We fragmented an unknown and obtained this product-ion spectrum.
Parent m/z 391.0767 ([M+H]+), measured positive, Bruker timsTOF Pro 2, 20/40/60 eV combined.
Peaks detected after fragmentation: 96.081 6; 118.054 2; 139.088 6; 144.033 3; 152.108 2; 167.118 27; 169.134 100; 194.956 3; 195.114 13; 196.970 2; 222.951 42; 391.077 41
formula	C17H19BrN4O2
groups	amide; lactam; pyridine; piperidine; aryl bromide
smiles	CN1CCC2(CCN(C(=O)c3c[nH]c4ncc(Br)cc34)CC2)C1=O
